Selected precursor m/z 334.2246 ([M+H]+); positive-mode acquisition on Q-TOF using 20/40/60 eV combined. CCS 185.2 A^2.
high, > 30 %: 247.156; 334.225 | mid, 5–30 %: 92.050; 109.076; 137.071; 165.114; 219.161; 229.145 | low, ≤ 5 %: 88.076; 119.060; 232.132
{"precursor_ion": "C17H28N5O2+", "neutral_losses": "C4H9NO (morpholine) to 247.156", "formula": "C17H27N5O2", "smiles": "CCc1nnc(N2CC(C)C(C(=O)N3CCOCC3)C2)nc1CC"}
